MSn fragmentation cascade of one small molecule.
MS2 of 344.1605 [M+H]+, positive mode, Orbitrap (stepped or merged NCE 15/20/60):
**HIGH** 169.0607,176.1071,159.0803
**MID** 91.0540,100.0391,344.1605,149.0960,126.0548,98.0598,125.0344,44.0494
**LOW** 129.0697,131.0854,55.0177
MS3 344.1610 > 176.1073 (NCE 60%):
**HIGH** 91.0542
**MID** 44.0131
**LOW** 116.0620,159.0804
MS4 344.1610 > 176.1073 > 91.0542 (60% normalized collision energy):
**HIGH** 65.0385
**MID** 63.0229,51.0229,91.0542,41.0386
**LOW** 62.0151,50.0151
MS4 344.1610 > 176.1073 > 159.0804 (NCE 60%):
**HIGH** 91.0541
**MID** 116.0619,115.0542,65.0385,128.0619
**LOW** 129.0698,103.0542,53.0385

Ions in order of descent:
C18H22N3O4+ -(C7H8N2O3)-> C11H14NO+ -(C4H7NO)-> C7H7+
C18H22N3O4+ -(C7H8N2O3)-> C11H14NO+ -(H3N)-> C11H11O+
Formula: C18H21N3O4
Smiles: O=C(NCc1cn(CCO)c(=O)[nH]c1=O)c1ccc2c(c1)CCCC2
